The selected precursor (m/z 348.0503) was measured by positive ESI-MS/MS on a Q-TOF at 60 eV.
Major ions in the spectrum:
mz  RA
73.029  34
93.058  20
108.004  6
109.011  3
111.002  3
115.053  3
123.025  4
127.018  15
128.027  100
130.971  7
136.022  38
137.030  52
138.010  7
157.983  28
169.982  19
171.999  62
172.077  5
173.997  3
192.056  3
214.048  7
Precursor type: [M+H]+
Mass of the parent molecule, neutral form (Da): 347.0417
Lost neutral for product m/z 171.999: C7H12O3S
MolecularFormula: C14H18ClNO3S2
Double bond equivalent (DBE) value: 6
Structure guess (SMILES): CC1CCN(C(=O)CCS(C)(=O)=O)c2cc(Cl)ccc2S1
